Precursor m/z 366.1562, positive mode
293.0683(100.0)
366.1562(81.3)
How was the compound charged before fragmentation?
[M+Na]+
Neutral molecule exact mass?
343.1678
Formulas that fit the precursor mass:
C17H21F4N3 (-0.5 ppm), C14H25N5O3S (-2.4 ppm), C12H19F2N9O (-3.2 ppm), C14H23ClFN7 (-5.2 ppm); 44 CHNOPSFCl formulas within 10 ppm
So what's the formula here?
C14H25N5O3S
Fragmentation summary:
293.0683 C10H14N4NaO3S+
Determine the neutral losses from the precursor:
C4H11N (diethylamine) to 293.0683
Functional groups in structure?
lactam; sulfonamide; pyrazole
Deduced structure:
CCN(CC)S(=O)(=O)NC1CCCN(c2ccnn2CC)C1=O
Instrument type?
Bruker timsTOF Pro 2
Energy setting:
20 eV
CCS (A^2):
185.2
